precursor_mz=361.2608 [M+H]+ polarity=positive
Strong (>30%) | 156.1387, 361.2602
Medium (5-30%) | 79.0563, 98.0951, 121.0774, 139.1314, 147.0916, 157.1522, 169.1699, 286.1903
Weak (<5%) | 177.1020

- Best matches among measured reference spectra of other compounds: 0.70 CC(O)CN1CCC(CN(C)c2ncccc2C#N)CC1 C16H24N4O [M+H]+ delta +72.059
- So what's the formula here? C20H32N4O2
- Please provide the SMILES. n1ccc(N2CCCC2)cc1C(=O)N(C)CC1CCN(CC(C)O)CC1
- Instrument: Bruker timsTOF Pro 2
- CE: 20/40/60 eV combined
